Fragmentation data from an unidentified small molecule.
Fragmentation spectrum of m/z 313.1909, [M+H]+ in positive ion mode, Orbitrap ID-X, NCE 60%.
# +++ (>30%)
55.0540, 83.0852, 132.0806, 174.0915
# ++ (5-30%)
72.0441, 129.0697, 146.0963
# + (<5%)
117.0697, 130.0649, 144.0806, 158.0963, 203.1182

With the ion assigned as [M+H]+, the free molecule has mass 313.1909 - 1.0073 = 312.1836.
Mass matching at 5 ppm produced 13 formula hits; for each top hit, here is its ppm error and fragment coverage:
C19H24N2O2 -0.5 ppm, 100%
C14H25ClN6 +2.2 ppm, 90%
C12H24N8S -2.7 ppm, 84%
C16H25FN2O3 -4.2 ppm, 78%
C12H21FN8O +4.4 ppm, 100%
Tied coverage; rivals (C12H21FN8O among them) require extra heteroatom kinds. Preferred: C19H24N2O2, -0.5 ppm, RDBE 9.
How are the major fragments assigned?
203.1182 C12H15N2O+, loss of C7H10O
174.0915 C11H12NO+, loss of C8H13NO
146.0963 C10H12N+, loss of C9H13NO2
132.0806 C9H10N+, loss of C10H15NO2
129.0697 C10H9+, loss of C9H16N2O2
117.0697 C9H9+, loss of C10H16N2O2
83.0852 C6H11+, loss of C13H14N2O2
72.0441 C3H6NO+, loss of C16H19NO
55.0540 C4H7+, loss of C15H18N2O2
Fragment-to-structure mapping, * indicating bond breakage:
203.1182 *N1CC(=O)N2CCc3ccccc3C2C1
146.0963 *CC1c2ccccc2CCN1*
132.0806 *C1c2ccccc2CCN1*
83.0852 *C1CCCCC1
Chemical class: Tetrahydroisoquinolines
On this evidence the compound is Praziquantel (C19H24N2O2), SMILES O=C(C1CCCCC1)N1CC(=O)N2CCc3ccccc3C2C1.
